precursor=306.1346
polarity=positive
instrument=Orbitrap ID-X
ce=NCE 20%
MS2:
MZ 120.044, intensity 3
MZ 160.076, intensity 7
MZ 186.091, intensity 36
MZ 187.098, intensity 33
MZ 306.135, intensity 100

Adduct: [M+H]+
Candidate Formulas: C17H23NS2 (+0.4 ppm), C17H15N5O (-1.1 ppm), C7H21F2N7S2 (+1.7 ppm); 16 CHNOPSFCl formulas within 5 ppm
Formula: C17H15N5O
Fragments: 187.098 C10H11N4+; 186.091 C12H12NO+; 160.076 C10H10NO+; 120.044 C7H6NO+
Smiles: N#Cc1nccnc1N1CCCC(c2nc3ccccc3o2)C1
